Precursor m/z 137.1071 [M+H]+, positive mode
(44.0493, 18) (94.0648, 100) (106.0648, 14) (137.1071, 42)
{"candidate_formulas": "C8H12N2 (-1.7 ppm)", "formula": "C8H12N2", "fragments": "106.0648 C7H8N+; 94.0648 C6H8N+; 44.0493 C2H6N+", "instrument": "Orbitrap ID-X", "collision_energy": "NCE 15"}
